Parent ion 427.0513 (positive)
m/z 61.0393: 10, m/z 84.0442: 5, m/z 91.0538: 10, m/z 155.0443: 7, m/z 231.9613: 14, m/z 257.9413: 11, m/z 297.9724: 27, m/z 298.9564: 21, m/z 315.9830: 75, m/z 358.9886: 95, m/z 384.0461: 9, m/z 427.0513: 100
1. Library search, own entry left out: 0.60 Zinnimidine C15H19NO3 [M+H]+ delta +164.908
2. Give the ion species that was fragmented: [M+H]+
3. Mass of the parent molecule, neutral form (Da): 426.0440
4. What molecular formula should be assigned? C17H19IN2O3
5. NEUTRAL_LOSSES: C5H8 (isoprene (C5H8)) to 358.9886
6. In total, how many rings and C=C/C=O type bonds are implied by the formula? 9
7. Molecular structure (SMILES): CC1=C(C(=O)OC2CCCC2)C(c2cccc(I)c2)NC(=O)N1
8. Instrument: Orbitrap ID-X
9. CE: 20% (normalized)
